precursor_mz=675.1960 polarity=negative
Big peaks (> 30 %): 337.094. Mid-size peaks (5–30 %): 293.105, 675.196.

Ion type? [2M-H]-. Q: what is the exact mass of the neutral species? 338.1015. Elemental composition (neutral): C17H14N4O4. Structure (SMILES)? O=C(O)c1ccc(C(=O)Nc2cccc(-c3nc(C4CC4)n[nH]3)c2)o1. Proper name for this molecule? 5-{[3-(3-cyclopropyl-1H-1,2,4-triazol-5-yl)phenyl]carbamoyl}furan-2-carboxylic acid. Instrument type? Bruker timsTOF Pro 2. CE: 20 eV. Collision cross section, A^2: 269.2.
